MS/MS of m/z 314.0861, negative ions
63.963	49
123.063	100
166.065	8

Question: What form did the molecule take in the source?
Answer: [M-H]-
Question: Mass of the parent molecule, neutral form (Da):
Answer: 315.0941
Question: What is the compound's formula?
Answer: C14H18FNO4S
Question: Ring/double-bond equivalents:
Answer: 6
Question: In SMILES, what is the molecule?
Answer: O=C(CS(=O)(=O)Cc1ccc(F)cc1)NCC1CCCO1
Question: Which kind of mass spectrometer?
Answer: Bruker timsTOF Pro 2
Question: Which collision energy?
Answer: 40 eV
Question: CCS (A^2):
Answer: 170.5
